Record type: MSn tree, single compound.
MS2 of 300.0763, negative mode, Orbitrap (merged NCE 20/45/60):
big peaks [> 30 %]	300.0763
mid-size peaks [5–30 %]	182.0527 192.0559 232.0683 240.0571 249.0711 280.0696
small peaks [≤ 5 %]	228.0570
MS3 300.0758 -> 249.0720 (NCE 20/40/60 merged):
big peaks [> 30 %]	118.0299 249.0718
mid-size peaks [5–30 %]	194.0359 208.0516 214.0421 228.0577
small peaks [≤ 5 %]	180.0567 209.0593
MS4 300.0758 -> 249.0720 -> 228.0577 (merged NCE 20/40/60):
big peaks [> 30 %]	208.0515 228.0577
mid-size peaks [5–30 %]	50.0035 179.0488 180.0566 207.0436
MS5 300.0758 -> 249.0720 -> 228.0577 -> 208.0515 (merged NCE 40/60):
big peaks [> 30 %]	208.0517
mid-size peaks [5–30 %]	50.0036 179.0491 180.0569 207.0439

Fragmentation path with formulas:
C13H10F4N3O- -(CHF2)-> C12H9F2N3O- -(FH2)-> C12H7FN3O- -(FH)-> C12H6N3O-
Selected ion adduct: [M-H]-. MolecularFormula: C13H11F4N3O. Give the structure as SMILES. Cc1nc(Nc2ccc(OC(F)F)cc2)cc(C(F)F)n1.
